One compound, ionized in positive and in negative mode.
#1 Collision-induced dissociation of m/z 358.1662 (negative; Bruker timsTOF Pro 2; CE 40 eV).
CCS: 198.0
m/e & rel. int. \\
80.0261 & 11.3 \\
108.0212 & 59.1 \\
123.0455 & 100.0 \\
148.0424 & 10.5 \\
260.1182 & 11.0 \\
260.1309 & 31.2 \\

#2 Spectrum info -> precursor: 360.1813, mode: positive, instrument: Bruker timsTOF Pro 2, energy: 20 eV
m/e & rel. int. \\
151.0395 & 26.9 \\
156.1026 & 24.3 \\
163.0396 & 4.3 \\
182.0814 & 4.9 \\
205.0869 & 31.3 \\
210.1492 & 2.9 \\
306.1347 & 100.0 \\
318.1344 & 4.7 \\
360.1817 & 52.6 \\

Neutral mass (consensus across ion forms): 359.1735 from 358.1662 as [M-H]-, 359.1740 from 360.1813 as [M+H]+
Identify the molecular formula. C20H25NO5. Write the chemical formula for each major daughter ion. from the [M-H]- precursor, 260.1309 C15H18NO3-; 148.0424 C8H6NO2-; 123.0455 C7H7O2-; 108.0212 C6H4O2-; 80.0261 C5H4O-. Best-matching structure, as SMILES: COc1ccc(C(=O)N2CC(C(=O)O)C(C3CC3)C2)c(OCC2CC2)c1.
